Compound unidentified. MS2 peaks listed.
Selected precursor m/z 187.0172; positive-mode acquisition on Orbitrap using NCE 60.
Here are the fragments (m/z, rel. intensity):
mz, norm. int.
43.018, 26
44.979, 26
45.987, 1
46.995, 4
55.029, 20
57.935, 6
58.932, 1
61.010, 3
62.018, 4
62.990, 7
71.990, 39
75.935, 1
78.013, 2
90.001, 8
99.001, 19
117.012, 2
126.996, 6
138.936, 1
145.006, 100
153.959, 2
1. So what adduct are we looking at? [M+H]+
2. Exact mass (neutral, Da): 186.0099
3. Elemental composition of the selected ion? C6H7N2O3S+
4. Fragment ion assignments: 145.006 C4H5N2O2S+; 126.996 C4H3N2OS+; 99.001 C3H3N2S+; 43.018 C2H3O+
5. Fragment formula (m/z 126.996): C4H3N2OS+
6. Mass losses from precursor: C2H2O (ketene) to 145.006
7. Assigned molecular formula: C6H6N2O3S
8. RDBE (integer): 5
9. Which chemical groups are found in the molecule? carboxylic acid; amide; thiazole
10. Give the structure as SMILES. N(C(C)=O)c1nc(C(=O)O)cs1
